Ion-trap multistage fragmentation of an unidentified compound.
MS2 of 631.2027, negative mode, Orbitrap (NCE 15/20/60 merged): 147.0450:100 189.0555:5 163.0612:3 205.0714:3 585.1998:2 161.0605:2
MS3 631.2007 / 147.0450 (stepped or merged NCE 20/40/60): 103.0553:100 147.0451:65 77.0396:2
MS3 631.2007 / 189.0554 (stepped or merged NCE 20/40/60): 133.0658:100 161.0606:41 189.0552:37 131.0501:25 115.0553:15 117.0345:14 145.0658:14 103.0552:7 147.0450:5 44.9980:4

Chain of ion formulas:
C31H35O14-, minus C22H28O12 gives C9H7O2-
C31H35O14-, minus C20H26O11 gives C11H9O3-
{"adduct": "[M+HCOO]-", "formula": "C30H34O12", "class": "Cinnamic acid esters", "smiles": "CC1OC(OCC2OC(OC(=O)C=Cc3ccccc3)C(O)C(O)C2O)C(O)C(OC(=O)C=Cc2ccccc2)C1O"}
